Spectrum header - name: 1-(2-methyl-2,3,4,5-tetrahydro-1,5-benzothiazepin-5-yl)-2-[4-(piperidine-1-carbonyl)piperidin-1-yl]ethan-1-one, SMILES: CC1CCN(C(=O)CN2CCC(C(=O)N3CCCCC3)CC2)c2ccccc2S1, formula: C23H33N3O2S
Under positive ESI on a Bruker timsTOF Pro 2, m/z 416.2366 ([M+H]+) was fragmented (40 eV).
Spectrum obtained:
small peaks (below 5%): m/z 166.124 [C10H16NO+]; 303.154 [C17H23N2OS+]
mid-size peaks (5-30%): m/z 98.097 [C6H12N+]; 124.077 [C7H10NO+]; 126.092 [C7H12NO+]; 152.072 [C8H10NO2+]; 416.238 [C23H34N3O2S+]
big peaks (above 30% of base peak): m/z 209.166 [C12H21N2O+]
Collision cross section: 206.1
